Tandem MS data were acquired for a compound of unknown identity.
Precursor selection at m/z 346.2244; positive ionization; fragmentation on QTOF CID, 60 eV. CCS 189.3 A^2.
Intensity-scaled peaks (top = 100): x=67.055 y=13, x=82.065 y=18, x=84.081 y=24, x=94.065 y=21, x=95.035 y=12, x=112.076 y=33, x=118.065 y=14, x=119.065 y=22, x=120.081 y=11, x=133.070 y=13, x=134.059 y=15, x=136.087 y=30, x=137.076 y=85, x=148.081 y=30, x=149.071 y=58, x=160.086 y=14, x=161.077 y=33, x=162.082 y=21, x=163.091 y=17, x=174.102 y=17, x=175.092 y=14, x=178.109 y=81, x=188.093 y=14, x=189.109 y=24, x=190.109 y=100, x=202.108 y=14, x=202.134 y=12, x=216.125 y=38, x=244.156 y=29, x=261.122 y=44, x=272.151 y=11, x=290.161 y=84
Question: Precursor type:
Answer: [M+H]+
Question: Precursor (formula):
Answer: C18H28N5O2+
Question: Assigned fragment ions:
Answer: 290.161 C14H20N5O2+; 261.122 C12H15N5O2+; 216.125 C11H14N5+; 190.109 C9H12N5+; 178.109 C8H12N5+
Question: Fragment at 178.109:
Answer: C8H12N5+
Question: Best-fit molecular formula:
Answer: C18H27N5O2
Question: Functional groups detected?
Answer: ester; aniline nitrogen; piperidine; pyrimidine
Question: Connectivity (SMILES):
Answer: CCCc1cc(N2CCC(C(=O)OC(C)(C)C)CC2)n2ncnc2n1
Question: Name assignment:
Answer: tert-butyl 1-{5-propyl-[1,2,4]triazolo[1,5-a]pyrimidin-7-yl}piperidine-4-carboxylate
